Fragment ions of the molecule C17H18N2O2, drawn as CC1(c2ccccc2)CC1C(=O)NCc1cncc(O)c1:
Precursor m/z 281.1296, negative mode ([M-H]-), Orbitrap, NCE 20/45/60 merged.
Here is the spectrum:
> 30 % at m/z 281.1296 [C17H17N2O2-].
5–30 % at m/z 41.9981 [CNO-] 94.0293 [C5H4NO-] 107.0371 [C6H5NO-] 121.0401 [C6H5N2O-] 123.0559 [C6H7N2O-] 149.0351 [C7H5N2O2-].
≤ 5 % at m/z 131.0861 [C10H11-].
